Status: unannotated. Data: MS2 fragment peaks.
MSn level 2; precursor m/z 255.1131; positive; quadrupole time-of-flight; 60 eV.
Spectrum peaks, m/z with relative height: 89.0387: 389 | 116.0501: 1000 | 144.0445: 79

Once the [M+H-CH3OH]+ adduct is accounted for, M = 255.1131 + 31.0189 = 286.1320 Da.
Entry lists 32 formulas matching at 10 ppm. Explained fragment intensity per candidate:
C16H18N2O3 +1.0 ppm, 100%
C9H18N8OS -1.4 ppm, 100%
C11H19ClN6O +4.0 ppm, 100%
C10H19N6O2P +4.6 ppm, 100%
Equal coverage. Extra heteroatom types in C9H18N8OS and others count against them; C16H18N2O3 stands (+1.0 ppm, RDBE 9).
Identify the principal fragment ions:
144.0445 C9H6NO+, loss of C6H9NO
116.0501 C8H6N+, loss of C7H9NO2
89.0387 C7H5+, loss of C8H10N2O2
The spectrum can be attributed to methyl 1-(1H-indole-7-amido)cyclopentane-1-carboxylate, C16H18N2O3, COC(=O)C1(NC(=O)c2cccc3cc[nH]c23)CCCC1.
